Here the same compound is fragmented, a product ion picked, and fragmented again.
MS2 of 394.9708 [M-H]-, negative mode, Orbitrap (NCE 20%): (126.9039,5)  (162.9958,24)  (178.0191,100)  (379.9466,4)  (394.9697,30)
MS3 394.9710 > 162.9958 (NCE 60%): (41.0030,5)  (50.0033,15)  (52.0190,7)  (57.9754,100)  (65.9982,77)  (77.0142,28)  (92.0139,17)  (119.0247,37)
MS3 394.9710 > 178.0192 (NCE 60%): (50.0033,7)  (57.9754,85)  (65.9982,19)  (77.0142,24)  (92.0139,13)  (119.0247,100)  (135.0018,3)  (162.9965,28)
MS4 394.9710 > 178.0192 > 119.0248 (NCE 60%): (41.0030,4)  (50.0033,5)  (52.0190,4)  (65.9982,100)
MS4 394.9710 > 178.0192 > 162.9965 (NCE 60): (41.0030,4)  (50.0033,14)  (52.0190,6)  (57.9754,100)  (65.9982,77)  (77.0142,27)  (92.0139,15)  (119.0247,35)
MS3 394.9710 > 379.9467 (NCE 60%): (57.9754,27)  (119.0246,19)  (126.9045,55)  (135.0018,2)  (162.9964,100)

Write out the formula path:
C15H12IN2OS- -(C7H6I)-> C8H6N2OS- -(CH3)-> C7H3N2OS-
C15H12IN2OS- -(CH3)-> C14H9IN2OS-
Predicted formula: C15H13IN2OS. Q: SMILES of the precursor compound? COc1ccc2nc(SCc3cccc(I)c3)[nH]c2c1. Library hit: 2-{[(3-IODOPHENYL)METHYL]SULFANYL}-5-METHOXY-1H-1,3-BENZODIAZOLE.
